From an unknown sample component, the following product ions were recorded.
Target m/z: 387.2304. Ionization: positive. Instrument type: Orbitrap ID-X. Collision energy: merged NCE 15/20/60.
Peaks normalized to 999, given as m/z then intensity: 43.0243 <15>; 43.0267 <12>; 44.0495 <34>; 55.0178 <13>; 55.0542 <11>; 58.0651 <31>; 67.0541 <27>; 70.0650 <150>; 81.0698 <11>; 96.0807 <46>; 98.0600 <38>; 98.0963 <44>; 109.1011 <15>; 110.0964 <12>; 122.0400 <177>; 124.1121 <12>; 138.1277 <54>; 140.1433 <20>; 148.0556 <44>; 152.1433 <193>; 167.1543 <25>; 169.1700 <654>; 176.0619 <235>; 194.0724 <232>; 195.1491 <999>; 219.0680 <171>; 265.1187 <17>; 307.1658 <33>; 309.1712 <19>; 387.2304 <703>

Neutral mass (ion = [M+H]+): 387.2304 - 1.0073 = 386.2231 Da.
Of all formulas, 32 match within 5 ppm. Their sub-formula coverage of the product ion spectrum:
C20H27FN6O +0.2 ppm, 98%
C17H28F2N6O2 -2.7 ppm, 85%
C19H31FN2O5 +3.7 ppm, 78%
C18H32FN4O2P -4.1 ppm, 85%
Formula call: C20H27FN6O | +0.2 ppm | RDBE 10
Here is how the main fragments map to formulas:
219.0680 C10H8FN4O+, loss of C10H20N2
195.1491 C11H19N2O+, loss of C9H9FN4
176.0619 C9H7FN3+, loss of C11H21N3O
169.1700 C10H21N2+, loss of C10H7FN4O
152.1433 C10H18N+, loss of C10H10FN5O
Best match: CN1CCC(C2CCN(C(=O)NCc3nc(-c4ccc(F)cc4)n[nH]3)C2)CC1 [C20H27FN6O]
